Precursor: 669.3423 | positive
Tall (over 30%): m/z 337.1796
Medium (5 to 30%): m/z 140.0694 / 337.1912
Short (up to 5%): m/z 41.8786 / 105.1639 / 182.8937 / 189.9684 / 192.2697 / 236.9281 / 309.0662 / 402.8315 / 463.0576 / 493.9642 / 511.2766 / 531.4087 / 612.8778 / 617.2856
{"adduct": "[2M+H]+", "formula": "C21H22N2O2", "fragments": "140.0694 C7H10NO2+", "smiles": "O=C1CCCCN1CC(=O)N1CCc2c(-c3ccccc3)cccc21", "instrument": "Bruker timsTOF Pro 2", "collision_energy": "20 eV", "ccs": "253.7"}
